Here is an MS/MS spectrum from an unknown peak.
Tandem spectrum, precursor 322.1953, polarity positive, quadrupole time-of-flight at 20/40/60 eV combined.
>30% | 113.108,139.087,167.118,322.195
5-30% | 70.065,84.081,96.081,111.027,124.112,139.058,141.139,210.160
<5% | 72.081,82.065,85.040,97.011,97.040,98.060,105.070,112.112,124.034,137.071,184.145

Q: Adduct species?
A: [M+H]+
Q: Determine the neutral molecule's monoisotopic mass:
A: 321.1875
Q: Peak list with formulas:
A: 167.118 C9H15N2O+; 141.139 C8H17N2+; 139.087 C7H11N2O+; 139.058 C8H11S+; 113.108 C6H13N2+
Q: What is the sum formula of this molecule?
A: C17H27N3OS
Q: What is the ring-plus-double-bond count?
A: 6
Q: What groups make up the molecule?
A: tertiary amine, urea, pyrrolidine, thiophene
Q: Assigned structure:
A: Cc1ccc(CC(C)NC(=O)N2CCC(N3CCCC3)C2)s1
